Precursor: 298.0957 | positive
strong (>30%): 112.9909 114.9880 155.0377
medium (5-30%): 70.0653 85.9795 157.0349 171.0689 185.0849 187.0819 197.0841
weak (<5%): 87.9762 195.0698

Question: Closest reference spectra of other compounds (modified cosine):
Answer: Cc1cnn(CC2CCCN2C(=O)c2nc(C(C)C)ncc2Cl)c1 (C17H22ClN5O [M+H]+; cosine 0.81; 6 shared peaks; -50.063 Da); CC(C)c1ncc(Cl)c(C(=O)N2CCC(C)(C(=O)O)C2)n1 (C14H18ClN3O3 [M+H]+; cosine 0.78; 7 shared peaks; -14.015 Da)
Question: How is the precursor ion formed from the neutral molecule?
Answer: [M+H]+
Question: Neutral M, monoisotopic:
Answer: 297.0880
Question: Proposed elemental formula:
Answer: C13H16ClN3O3
Question: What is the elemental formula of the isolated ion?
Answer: C13H17ClN3O3+
Question: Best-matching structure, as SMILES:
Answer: CC(C)c1ncc(Cl)c(C(=O)N(CC(=O)O)C2CC2)n1
Question: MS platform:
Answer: Bruker timsTOF Pro 2
Question: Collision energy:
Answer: 40 eV
Question: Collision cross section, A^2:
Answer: 160.1
